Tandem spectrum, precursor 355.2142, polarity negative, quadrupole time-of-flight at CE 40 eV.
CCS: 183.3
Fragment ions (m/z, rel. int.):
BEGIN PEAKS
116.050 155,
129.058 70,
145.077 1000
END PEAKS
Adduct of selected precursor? [M-H]-. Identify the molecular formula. C20H28N4O2. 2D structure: O=C(NCc1cc2ccccc2[nH]1)NC1CCN(C2CCCC2O)CC1.
